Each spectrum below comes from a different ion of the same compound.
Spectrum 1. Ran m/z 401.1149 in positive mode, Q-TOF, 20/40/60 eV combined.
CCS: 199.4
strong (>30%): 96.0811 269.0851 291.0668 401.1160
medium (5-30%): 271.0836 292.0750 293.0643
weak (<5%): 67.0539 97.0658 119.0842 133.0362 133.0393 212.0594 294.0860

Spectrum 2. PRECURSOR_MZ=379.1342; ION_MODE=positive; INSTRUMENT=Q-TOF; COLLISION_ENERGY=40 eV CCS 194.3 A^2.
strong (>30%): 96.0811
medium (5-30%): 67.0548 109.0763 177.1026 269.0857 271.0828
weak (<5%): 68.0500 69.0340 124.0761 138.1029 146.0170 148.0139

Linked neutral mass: 378.1257 from 401.1149 as [M+Na]+, 378.1269 from 379.1342 as [M+H]+
Q: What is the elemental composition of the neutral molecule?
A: C18H20ClFN4O2
Q: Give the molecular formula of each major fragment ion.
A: from the [M+H]+ precursor, 269.0857 C13H15ClFN2O+; 177.1026 C10H13N2O+; 109.0763 C6H9N2+; 96.0811 C6H10N+; 67.0548 C5H7+
Q: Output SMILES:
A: c1cc(NC(=O)CNC2(c3noc(C4CC4)n3)CCCC2)c(Cl)cc1F
